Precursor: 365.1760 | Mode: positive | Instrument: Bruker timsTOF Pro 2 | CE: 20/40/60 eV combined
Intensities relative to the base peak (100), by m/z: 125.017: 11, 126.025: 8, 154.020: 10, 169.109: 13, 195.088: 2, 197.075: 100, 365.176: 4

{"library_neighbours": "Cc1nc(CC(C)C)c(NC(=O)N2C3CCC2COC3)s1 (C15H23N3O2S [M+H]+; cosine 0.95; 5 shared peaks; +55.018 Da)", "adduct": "[M+H]+", "neutral_mass": "364.1681", "formula": "C16H24N6O2S", "fragments": "197.075 C9H13N2OS+, 169.109 C7H13N4O+, 126.025 C5H6N2S+, 125.017 C5H5N2S+", "rdbe": "8", "groups": "urea, piperidine, thiazole", "smiles": "Cc1nc(CC(C)C)c(NC(=O)N2CCC(n3cn[nH]c3=O)CC2)s1"}
